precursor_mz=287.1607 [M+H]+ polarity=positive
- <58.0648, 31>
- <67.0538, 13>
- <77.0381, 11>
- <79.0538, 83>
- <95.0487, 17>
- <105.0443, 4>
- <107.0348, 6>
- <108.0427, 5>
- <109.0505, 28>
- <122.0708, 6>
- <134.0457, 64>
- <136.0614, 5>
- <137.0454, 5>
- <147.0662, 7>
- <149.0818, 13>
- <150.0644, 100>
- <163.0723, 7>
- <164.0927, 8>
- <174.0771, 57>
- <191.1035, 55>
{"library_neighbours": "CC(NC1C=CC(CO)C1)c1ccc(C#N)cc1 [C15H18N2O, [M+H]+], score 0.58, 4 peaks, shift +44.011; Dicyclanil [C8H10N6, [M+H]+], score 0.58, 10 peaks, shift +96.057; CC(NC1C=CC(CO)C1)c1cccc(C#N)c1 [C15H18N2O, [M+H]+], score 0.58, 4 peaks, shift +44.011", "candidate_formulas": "C13H22N2O5 (+1.9 ppm), C11H24F2N2O2S (+2.7 ppm), C14H18N6O (-2.7 ppm); 10 CHNOPSFCl formulas within 5 ppm", "formula": "C14H18N6O", "fragments": "191.1035 C8H11N6+, 174.0771 C8H8N5+, 150.0644 C5H6N6+, 134.0457 C5H4N5+, 79.0538 C6H7+", "diagnostic_ions": "136.0614 = protonated adenine", "rdbe": "9", "groups": "alcohol; imidazole; pyrimidine", "smiles": "Nc1nc(NC2CC2)c2ncn(C3C=CC(CO)C3)c2n1", "name": "abacavir", "instrument": "Orbitrap ID-X", "collision_energy": "NCE 60%"}
